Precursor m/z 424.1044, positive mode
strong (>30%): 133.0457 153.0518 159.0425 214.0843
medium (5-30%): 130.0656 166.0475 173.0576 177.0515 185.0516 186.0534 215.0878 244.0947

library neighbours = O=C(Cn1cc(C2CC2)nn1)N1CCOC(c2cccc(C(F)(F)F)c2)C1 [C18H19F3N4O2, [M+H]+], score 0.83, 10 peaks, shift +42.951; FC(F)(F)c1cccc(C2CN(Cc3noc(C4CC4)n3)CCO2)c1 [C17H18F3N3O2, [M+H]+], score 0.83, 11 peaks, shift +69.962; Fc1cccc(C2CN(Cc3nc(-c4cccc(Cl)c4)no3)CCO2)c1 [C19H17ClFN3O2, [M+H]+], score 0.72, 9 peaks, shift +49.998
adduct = [M+H]+
neutral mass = 423.0961
candidate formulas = C18H22ClF3NO3P (-1.6 ppm), C20H17ClF3N3O2 (+2.3 ppm), C12H18ClF4N5O5 (+9.1 ppm), C21H18F4NO2P (-9.5 ppm); 226 CHNOPSFCl formulas within 10 ppm
formula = C20H17ClF3N3O2
precursor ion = C20H18ClF3N3O2+
smiles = Clc1cccc(-c2noc(CN3CCOC(c4ccc(C(F)(F)F)cc4)C3)n2)c1
instrument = Bruker timsTOF Pro 2
collision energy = 60 eV
ccs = 206.3
